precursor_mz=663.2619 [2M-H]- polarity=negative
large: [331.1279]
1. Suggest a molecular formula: C15H19F3N2O3
2. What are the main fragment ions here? 331.1279 C15H18F3N2O3-
3. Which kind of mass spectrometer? Bruker timsTOF Pro 2
4. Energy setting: 20 eV
5. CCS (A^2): 246.1
